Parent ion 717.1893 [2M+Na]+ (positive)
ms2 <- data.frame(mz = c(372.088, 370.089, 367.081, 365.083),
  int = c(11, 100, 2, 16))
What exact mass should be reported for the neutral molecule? 347.0991. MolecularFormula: C18H18FNO3S. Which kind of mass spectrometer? Bruker timsTOF Pro 2. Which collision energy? stepped 20/40/60 eV. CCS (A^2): 259.2.
